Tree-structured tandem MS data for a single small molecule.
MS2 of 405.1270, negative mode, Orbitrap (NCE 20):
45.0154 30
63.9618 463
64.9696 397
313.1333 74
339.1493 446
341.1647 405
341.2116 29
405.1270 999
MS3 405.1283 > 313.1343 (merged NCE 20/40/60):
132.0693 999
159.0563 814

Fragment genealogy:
C23H21N2O3S- -(C2H4O2S)-> C21H17N2O-
adduct: [M-H]-
formula: C23H22N2O3S
smiles: O=C(Nc1ccc(N2CCCCS2(=O)=O)cc1)c1ccc(-c2ccccc2)cc1
